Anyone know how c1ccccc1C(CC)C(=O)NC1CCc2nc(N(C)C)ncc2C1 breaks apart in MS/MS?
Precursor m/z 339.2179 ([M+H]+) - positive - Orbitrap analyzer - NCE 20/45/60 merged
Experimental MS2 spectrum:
> 71.0601 (3)
> 91.0539 (26) [C7H7+]
> 106.0648 (5) [C7H8N+]
> 119.0852 (11) [C9H11+]
> 132.0680 (3) [C8H8N2+]
> 133.0757 (6) [C8H9N2+]
> 149.1071 (2) [C9H13N2+]
> 161.0946 (14) [C9H11N3+]
> 162.0772 (4)
> 174.1025 (7) [C10H12N3+]
> 176.1181 (100) [C10H14N3+]
> 178.1337 (6) [C10H16N3+]
> 188.0928 (3)
> 193.1447 (7) [C10H17N4+]
> 204.1496 (4)
> 339.2171 (84) [C20H27N4O+]
